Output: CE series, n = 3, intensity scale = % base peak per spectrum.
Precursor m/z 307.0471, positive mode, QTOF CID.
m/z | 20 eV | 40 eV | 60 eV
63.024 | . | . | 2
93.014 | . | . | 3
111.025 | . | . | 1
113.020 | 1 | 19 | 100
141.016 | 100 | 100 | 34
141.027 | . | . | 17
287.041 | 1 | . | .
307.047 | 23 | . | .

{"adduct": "[M+H]+", "fragments": "113.020 C6H3F2+", "formula": "C13H8F2N4OS", "smiles": "O=C(Nc1nnc(-c2cccs2)[nH]1)c1cccc(F)c1F"}
